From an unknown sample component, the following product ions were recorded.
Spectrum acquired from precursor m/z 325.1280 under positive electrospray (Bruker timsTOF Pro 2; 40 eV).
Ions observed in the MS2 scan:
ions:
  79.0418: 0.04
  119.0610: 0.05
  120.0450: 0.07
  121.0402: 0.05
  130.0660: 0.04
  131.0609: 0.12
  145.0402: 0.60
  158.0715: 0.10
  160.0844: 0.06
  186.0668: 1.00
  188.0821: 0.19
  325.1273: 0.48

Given [M+H]+, one obtains M = 325.1280 - 1.0073 = 324.1207 Da.
Candidates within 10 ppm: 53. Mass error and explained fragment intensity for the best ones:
C10H13FN10O2 +0.1 ppm, 97%
C11H17N8O2P -1.5 ppm, 97%
C15H15F3N4O +2.9 ppm, 97%
C13H12N10O +3.6 ppm, 97%
C17H16N4O3 -4.7 ppm, 100%
Fragments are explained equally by C15H15F3N4O and C17H16N4O3; identified formula C15H15F3N4O (+2.9 ppm, RDBE 9).
Peak-by-peak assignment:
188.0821 C10H10N3O+, loss of C5H6F3N
186.0668 C10H8N3O+, loss of C5H8F3N
158.0715 C9H8N3+, loss of C6H8F3NO
145.0402 C8H5N2O+, loss of C7H11F3N2
121.0402 C6H5N2O+, loss of C9H11F3N2
Parts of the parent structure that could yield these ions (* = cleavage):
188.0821 *C(=O)c1cnn(-c2ccncc2)c1C
186.0668 *C(=O)c1cnn(-c2ccncc2)c1C
158.0715 *c1cnn(-c2ccncc2)c1C
Final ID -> Cc1c(C(=O)N2CCC(C(F)(F)F)C2)cnn1-c1ccncc1 | C15H15F3N4O
